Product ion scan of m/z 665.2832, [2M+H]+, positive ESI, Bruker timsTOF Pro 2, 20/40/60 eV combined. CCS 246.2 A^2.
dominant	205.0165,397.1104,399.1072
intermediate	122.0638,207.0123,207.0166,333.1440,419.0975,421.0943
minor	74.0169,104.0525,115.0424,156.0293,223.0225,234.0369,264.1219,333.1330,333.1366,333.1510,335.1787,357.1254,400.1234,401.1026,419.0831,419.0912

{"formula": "C15H22F2N2O2S", "precursor_ion": "C30H45F4N4O4S2+", "groups": "urea; benzene ring; aryl fluoride", "smiles": "CC(CS(C)=O)NC(=O)NC(c1ccc(F)cc1F)C(C)C"}
